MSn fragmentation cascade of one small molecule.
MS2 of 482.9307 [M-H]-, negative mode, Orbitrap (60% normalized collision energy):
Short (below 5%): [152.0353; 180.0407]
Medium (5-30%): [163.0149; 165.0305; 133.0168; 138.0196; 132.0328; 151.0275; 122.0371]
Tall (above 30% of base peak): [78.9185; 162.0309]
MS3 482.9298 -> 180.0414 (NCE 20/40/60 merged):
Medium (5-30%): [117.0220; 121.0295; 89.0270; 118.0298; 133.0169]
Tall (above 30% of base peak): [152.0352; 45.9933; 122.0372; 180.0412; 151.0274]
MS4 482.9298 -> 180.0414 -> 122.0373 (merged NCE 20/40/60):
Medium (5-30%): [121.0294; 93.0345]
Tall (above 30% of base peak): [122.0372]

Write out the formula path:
C16H13Br2N4O4- -(C9H7Br2NO)-> C7H6N3O3-
Formula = C16H14Br2N4O4
Name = L67
Smiles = Cc1c(Br)cc(NCC(=O)NN=Cc2cc([N+](=O)[O-])ccc2O)cc1Br
